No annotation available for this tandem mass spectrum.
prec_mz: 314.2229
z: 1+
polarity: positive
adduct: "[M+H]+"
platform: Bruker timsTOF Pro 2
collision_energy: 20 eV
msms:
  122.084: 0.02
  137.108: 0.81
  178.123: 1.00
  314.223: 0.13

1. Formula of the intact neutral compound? C19H27N3O
2. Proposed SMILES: COc1cccc2c1CCN(Cc1c[nH]nc1C(C)(C)C)CC2
3. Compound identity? 3-[(3-tert-butyl-1H-pyrazol-4-yl)methyl]-6-methoxy-2,3,4,5-tetrahydro-1H-3-benzazepine
